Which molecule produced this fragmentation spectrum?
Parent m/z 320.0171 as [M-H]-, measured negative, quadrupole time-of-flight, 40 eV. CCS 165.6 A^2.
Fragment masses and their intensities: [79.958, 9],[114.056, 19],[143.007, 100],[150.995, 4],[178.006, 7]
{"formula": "C12H13ClFNO4S", "smiles": "C=CCN(CC(=O)O)S(=O)(=O)Cc1cc(Cl)ccc1F", "name": "2-[N-(prop-2-en-1-yl)(5-chloro-2-fluorophenyl)methanesulfonamido]acetic acid"}
